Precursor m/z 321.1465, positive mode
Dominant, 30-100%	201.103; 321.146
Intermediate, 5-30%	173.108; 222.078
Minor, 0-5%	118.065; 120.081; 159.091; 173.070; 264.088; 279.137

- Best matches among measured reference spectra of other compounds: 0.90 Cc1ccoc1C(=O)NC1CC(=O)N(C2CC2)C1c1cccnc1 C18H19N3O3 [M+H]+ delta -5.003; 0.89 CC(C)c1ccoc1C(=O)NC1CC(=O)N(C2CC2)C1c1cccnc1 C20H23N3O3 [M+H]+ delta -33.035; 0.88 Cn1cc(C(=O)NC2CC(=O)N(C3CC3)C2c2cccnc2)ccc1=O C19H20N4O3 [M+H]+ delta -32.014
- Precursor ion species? [M+H]+
- Top-ranked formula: C17H16N6O
- Annotated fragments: 264.088 C14H10N5O+; 222.078 C12H8N5+; 201.103 C12H13N2O+; 173.108 C11H13N2+; 118.065 C8H8N+
- Which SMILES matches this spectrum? N#Cc1cnc(NC2CC(=O)N(C3CC3)C2c2cccnc2)cn1
- Instrument: Bruker timsTOF Pro 2
- Collision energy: 20 eV
- CCS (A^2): 187.2
